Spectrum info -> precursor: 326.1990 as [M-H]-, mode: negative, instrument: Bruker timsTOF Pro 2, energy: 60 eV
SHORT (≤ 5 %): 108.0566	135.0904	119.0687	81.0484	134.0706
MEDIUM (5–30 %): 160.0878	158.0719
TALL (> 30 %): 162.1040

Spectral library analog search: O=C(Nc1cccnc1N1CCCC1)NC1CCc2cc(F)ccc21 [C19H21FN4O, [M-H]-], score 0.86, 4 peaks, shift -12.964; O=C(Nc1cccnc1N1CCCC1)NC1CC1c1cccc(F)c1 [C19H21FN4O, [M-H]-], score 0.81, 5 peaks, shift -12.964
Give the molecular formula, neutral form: C18H25N5O
Annotated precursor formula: C18H24N5O-
Which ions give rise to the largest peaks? 162.1040 C9H12N3-, 160.0878 C9H10N3-, 158.0719 C9H8N3-
In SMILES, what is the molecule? Cn1nccc1C1OCCC1CNc1ncnc2c1CCCCC2
